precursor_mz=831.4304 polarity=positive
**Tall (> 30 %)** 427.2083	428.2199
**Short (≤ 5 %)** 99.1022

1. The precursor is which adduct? [2M+Na]+
2. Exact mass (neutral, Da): 404.2212
3. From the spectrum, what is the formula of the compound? C24H28N4O2
4. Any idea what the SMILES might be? Cc1ccc(C)c(-n2cnc3cc(C(=O)N4CCCC(CCC(N)=O)C4)ccc32)c1
5. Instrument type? Bruker timsTOF Pro 2
6. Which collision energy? 20 eV
7. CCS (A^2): 289.8
